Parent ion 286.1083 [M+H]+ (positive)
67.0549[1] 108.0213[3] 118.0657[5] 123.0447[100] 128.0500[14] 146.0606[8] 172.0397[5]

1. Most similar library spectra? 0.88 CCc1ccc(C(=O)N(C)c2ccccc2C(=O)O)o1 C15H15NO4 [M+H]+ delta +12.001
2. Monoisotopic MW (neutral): 285.1001
3. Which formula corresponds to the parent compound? C16H15NO4
4. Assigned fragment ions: 146.0606 C9H8NO+; 128.0500 C9H6N+; 123.0447 C7H7O2+
5. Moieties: carboxylic acid; amide; benzene ring; furan
6. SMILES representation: CCc1ccc(C(=O)N2CCc3cc(C(=O)O)ccc32)o1
7. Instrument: Bruker timsTOF Pro 2
8. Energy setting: 40 eV
9. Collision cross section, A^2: 167.6
